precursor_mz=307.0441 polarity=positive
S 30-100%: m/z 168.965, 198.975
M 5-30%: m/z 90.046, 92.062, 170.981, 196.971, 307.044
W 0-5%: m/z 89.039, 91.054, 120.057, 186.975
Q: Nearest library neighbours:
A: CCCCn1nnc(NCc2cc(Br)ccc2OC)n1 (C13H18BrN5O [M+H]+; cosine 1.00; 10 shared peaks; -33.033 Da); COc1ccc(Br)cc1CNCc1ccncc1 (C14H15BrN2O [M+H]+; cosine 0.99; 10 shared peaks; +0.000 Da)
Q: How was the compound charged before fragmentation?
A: [M+H]+
Q: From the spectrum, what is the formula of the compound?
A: C14H15BrN2O
Q: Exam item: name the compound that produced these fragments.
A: 1-(5-bromo-2-methoxyphenyl)-N-(pyridin-2-ylmethyl)methanamine
Q: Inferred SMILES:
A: COc1ccc(Br)cc1CNCc1ccccn1
Q: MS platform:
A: Orbitrap ID-X
Q: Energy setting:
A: stepped or merged NCE 20/30/60
